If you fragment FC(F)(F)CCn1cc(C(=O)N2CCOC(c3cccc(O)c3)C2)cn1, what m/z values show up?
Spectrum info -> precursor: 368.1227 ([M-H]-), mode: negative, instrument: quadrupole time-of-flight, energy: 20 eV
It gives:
[348.1169,100] C17H16F2N3O3-
[272.1041,71] C14H14N3O3-
[328.1089,7] C17H15FN3O3-
[308.1008,3] C15H13F3N3O-
